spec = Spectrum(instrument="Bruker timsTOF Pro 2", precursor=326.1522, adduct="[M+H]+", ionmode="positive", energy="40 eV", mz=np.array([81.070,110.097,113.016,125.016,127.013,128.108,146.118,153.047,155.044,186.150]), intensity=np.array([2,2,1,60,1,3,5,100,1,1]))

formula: C17H24ClNO3
smiles: CC(C)(C(=O)N1CC(CO)C(CCO)C1)c1cccc(Cl)c1
name: 2-(3-chlorophenyl)-1-[3-(2-hydroxyethyl)-4-(hydroxymethyl)pyrrolidin-1-yl]-2-methylpropan-1-one
